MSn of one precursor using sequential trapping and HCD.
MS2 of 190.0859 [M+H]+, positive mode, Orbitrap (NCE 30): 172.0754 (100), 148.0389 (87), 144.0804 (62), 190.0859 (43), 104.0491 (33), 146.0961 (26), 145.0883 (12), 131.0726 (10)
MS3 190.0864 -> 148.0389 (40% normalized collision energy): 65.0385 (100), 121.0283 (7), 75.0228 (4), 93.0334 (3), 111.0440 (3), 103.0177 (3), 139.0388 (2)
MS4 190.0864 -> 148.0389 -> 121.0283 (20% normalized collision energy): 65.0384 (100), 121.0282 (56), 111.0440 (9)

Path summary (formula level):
C11H12NO2+ -(C3H6)-> C8H6NO2+ -(CHN)-> C7H5O2+
1. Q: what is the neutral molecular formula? C11H11NO2
2. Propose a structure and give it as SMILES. C1=CCN(c2ccc(C(=O)O)cc2)C1
